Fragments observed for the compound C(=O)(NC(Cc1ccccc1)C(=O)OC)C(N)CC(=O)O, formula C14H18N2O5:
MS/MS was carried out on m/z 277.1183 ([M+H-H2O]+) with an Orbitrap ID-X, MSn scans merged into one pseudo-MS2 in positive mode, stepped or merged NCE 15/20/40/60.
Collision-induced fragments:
# Tall (above 30% of base peak)
70.029 [C3H4NO+] 91.054 [C7H7+] 103.054 [C8H7+] 172.076 [C11H10NO+] 175.086 [C10H11N2O+] 182.060 200.070 [C12H10NO2+] 235.107 [C12H15N2O3+] 260.091 [C14H14NO4+]
# Medium (5-30%)
95.049 157.065 217.097 [C12H13N2O2+]
